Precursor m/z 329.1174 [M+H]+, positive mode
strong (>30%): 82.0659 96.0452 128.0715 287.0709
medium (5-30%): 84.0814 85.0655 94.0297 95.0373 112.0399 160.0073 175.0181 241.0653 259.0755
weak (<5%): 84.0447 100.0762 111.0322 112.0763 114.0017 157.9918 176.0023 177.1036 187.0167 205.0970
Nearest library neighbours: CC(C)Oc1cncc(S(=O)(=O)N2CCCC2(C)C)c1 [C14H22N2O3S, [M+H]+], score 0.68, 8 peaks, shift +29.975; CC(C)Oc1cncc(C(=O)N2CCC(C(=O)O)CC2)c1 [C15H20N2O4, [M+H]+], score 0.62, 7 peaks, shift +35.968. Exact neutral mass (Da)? 328.1093. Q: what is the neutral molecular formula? C14H20N2O5S. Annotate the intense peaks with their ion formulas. 287.0709 C11H15N2O5S+, 128.0715 C6H10NO2+, 82.0659 C5H8N+. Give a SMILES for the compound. CC(C)Oc1cncc(S(=O)(=O)N2CCCC2(C)C(=O)O)c1. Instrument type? Bruker timsTOF Pro 2. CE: 40 eV. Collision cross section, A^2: 173.9.
